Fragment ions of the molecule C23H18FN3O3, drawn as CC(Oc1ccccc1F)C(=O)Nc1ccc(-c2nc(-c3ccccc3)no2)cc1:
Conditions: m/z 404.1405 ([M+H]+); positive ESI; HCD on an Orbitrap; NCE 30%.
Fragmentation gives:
0-5%: m/z 81.0332; 167.0851; 174.0548
5-30%: m/z 120.0440; 146.0597; 175.0625; 258.0920
30-100%: m/z 286.0871
